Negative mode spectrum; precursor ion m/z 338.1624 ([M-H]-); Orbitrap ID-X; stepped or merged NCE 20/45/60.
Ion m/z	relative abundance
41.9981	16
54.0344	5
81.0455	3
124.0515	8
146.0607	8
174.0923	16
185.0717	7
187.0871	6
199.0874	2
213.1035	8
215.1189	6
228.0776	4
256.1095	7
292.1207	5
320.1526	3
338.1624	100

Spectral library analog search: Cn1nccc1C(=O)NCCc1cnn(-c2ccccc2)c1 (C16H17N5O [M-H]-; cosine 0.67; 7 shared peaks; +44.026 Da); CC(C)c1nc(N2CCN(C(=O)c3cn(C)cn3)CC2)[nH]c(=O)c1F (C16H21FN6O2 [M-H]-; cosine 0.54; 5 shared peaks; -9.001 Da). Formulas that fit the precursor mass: C18H21N5O2 (+0.4 ppm), C10H22F5N5O2 (+0.9 ppm), C18H29NOS2 (+1.8 ppm), C16H26N3O3P (-4.4 ppm); 17 CHNOPSFCl formulas within 5 ppm. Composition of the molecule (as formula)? C18H21N5O2. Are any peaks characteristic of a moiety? 41.9981 = cyanate. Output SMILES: CC(=NNC(=O)c1ccn(C)n1)c1ccc(NC(=O)C2CCC2)cc1.
